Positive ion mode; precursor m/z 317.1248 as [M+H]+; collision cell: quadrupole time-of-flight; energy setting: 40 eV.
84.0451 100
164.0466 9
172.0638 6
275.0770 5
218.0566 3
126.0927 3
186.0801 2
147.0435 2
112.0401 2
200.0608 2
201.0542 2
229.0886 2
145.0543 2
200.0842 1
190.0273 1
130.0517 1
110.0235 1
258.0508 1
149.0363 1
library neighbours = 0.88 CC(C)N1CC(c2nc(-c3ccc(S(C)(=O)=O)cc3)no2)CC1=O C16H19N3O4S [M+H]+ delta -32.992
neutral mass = 316.1172
formula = C15H16N4O4
fragments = 275.0770 C12H11N4O4+, 172.0638 C10H8N2O+, 164.0466 C7H6N3O2+, 84.0451 C4H6NO+
smiles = CC(C)N1CC(c2nc(-c3ccc([N+](=O)[O-])cc3)no2)CC1=O
name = 4-[3-(4-nitrophenyl)-1,2,4-oxadiazol-5-yl]-1-(propan-2-yl)pyrrolidin-2-one
